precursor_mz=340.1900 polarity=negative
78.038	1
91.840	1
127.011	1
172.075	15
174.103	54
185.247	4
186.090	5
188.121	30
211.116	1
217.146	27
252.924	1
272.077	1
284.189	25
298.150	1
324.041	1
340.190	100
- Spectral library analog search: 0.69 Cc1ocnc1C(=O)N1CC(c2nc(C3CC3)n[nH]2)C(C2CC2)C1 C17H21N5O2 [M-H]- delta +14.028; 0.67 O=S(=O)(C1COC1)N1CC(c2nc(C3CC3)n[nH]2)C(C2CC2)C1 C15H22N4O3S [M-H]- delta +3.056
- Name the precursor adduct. [M-H]-
- Formula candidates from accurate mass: C14H24FN7O2 (-0.8 ppm), C17H23N7O (+2.5 ppm), C13H28FN3O6 (+3.1 ppm), C10H28N7O4P (+9.5 ppm); 31 CHNOPSFCl formulas within 10 ppm
- State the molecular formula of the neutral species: C17H23N7O
- Formula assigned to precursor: C17H22N7O-
- Fragmentation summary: 217.146 C12H17N4-; 188.121 C11H14N3-; 174.103 C10H12N3-
- Please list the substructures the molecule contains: amide, pyrrolidine
- What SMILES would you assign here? Cc1c(C(=O)N2CC(c3nc(C4CC4)n[nH]3)C(C3CC3)C2)nnn1C
- Instrument: Bruker timsTOF Pro 2
- CE: stepped 20/40/60 eV
- Collision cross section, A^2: 195.0
